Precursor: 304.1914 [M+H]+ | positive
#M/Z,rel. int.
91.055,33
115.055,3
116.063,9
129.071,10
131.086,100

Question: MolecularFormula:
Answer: C18H25NO3
Question: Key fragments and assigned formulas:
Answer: 131.086 C10H11+; 129.071 C10H9+; 91.055 C7H7+
Question: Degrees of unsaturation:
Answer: 7
Question: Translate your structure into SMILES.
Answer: O=C(CCOC1CCOCC1)NC1CC(c2ccccc2)C1
Question: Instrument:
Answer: Bruker timsTOF Pro 2
Question: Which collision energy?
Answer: 40 eV
Question: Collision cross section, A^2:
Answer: 184.7
